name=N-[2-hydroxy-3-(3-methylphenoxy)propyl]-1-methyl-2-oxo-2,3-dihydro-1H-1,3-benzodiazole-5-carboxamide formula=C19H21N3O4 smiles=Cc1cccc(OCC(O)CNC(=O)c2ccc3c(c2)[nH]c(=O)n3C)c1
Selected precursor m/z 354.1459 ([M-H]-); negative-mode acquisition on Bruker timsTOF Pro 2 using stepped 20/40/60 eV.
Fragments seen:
107.0511/51%|146.0493/19%|147.0564/14%|172.0520/16%|202.0629/34%|228.0778/14%|246.0888/100%|354.1466/67%
Collision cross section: 187.4
